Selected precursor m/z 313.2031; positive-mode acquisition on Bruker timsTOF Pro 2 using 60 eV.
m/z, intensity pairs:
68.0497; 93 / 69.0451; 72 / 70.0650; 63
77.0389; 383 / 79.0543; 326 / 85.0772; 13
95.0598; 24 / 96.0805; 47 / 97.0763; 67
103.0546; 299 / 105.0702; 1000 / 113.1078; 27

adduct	[M+H]+
formula	C18H24N4O
groups	amide; tertiary amine; benzene ring; pyrrolidine; imidazole
smiles	CC(c1ccccc1)N1CCC(NC(=O)C(C)n2ccnc2)C1
name	2-(1H-imidazol-1-yl)-N-[1-(1-phenylethyl)pyrrolidin-3-yl]propanamide
